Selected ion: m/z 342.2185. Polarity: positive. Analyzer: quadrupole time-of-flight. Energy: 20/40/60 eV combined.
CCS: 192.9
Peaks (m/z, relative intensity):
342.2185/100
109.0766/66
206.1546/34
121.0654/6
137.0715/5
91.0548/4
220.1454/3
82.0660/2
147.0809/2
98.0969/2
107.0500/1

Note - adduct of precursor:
[M+H]+
Enter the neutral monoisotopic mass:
341.2103
Formula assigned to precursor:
C20H28N3O2+
Top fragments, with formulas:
206.1546 C13H20NO+, 137.0715 C7H9N2O+, 121.0654 C8H9O+, 109.0766 C6H9N2+, 91.0548 C7H7+
Looking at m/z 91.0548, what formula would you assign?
C7H7+
Assign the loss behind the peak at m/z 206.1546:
C7H8N2O
Characteristic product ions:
91.0548 = benzyl/tropylium
Deduce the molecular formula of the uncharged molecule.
C20H27N3O2
RDB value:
9
List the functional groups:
amide; methoxy; benzene ring; piperidine; pyrazole
Elucidated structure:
COc1ccccc1CC1CCN(C(=O)Cc2cnn(C)c2C)CC1
